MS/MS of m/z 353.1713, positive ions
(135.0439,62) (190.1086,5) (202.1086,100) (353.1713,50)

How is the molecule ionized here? [M+H]+. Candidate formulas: C17H30ClFO2S (+0.3 ppm), C18H20N6O2 (-2.1 ppm), C19H29O2PS (+4.1 ppm); 30 CHNOPSFCl formulas within 5 ppm. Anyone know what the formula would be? C18H20N6O2. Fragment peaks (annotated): 202.1086 C10H12N5+; 190.1086 C9H12N5+; 135.0439 C8H7O2+. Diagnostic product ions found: 135.0439 = methylenedioxybenzyl or methoxybenzoyl. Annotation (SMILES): c1cc(OC)ccc1C(=O)N1Cc2cn[nH]c2C(c2n[nH]c(CC)n2)C1. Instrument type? Orbitrap ID-X. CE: NCE 20.
